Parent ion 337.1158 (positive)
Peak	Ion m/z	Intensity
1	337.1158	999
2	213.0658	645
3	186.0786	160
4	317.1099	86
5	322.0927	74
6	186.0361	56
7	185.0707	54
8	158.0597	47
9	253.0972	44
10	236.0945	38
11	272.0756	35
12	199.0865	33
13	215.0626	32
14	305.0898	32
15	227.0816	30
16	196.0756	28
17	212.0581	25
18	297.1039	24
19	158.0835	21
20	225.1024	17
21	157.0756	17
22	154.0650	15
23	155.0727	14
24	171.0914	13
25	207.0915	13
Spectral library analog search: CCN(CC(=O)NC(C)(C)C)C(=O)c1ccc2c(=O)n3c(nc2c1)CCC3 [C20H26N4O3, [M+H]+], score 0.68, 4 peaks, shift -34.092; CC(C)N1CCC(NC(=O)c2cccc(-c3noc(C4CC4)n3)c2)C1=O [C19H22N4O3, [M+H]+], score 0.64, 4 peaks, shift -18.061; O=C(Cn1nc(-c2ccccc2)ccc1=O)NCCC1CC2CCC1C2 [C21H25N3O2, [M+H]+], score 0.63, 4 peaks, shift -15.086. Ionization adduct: [M+H]+. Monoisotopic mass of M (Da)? 336.1086. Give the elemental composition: C17H15F3N2O2. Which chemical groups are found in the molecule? amide, methoxy, benzene ring, pyridine, trifluoromethyl. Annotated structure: COc1ccc(-c2cccnc2)cc1NC(=O)C1(C(F)(F)F)CC1. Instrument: Orbitrap ID-X. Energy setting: NCE 20/45/60 merged.
